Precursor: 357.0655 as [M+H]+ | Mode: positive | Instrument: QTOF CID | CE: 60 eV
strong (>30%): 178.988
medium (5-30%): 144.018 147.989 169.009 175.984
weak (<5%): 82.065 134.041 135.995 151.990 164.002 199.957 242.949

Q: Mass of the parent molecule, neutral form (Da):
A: 356.0573
Q: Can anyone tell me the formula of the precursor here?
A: C13H17ClF3N2O2S+
Q: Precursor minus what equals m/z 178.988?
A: C6H14N2O2S
Q: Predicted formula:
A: C13H16ClF3N2O2S
Q: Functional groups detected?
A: secondary amine; sulfonamide; benzene ring; piperidine; trifluoromethyl; aryl chloride
Q: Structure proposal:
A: CNC1CCN(S(=O)(=O)c2ccc(Cl)cc2C(F)(F)F)CC1
Q: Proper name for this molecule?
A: 1-[4-chloro-2-(trifluoromethyl)benzenesulfonyl]-N-methylpiperidin-4-amine
